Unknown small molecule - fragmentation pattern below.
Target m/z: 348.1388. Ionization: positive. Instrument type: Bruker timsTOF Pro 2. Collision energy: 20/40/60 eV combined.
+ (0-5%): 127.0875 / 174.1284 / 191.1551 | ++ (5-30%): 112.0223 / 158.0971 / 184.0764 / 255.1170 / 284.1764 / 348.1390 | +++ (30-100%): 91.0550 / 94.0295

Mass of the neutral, [M+H]+ basis: 348.1388 - 1.0073 = 347.1315 Da
Note: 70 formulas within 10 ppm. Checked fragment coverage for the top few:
C14H22FN3O4S +0.1 ppm, 100%
C12H16F3N7O2 -0.7 ppm, 93%
C13H20F2N5O2P -2.1 ppm, 95%
C17H21N3O3S +3.3 ppm, 100%
Candidate C17H21N3O3S preferred (+3.3 ppm, RDBE 9); candidates such as C14H22FN3O4S achieve the same coverage only with more heteroatom kinds.
Candidate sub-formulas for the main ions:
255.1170 C12H19N2O2S+, loss of C5H3NO
127.0875 C6H11N2O+, loss of C11H11NO2S
112.0223 C5H6NS+, loss of C12H16N2O3
94.0295 C5H4NO+, loss of C12H18N2O2S
91.0550 C7H7+, loss of C10H15N3O3S; benzyl/tropylium
Explained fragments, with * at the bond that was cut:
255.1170 *NC1CCN(S(=O)(=O)Cc2ccccc2)CC1
127.0875 *C(=O)NC1CCN(*)CC1
94.0295 *C(=O)c1cc[nH]c1
91.0550 *Cc1ccccc1
All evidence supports C17H21N3O3S with the connectivity O=C(NC1CCN(S(=O)(=O)Cc2ccccc2)CC1)c1cc[nH]c1.
